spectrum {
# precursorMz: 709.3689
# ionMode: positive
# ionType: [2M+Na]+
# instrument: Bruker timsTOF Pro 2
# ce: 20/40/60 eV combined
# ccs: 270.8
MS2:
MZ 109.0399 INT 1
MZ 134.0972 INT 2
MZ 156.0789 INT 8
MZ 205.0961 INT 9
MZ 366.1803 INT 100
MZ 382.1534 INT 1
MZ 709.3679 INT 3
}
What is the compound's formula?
C19H25N3O3
Formula, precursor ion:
C38H50N6NaO6+
Count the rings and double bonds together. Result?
9
Moieties:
carboxylic acid; amide; benzene ring; pyrazole
Connectivity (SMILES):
Cc1nn(C(C)(C)C)cc1C(=O)N(Cc1ccccc1)C(C)C(=O)O
